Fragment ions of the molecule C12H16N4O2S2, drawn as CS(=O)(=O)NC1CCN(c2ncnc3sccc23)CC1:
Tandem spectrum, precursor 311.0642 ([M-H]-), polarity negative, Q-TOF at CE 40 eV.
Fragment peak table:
63.964	12 O2S-
78.974	10 HNO2S-
78.986	28 CH3O2S-
93.997	56 CH4NO2S-
115.011	4
120.013	100 C3H6NO2S-
150.013	51 C6H4N3S-
178.044	12 C8H8N3S-
311.063	16 C12H15N4O2S2-
CCS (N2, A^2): 173.5
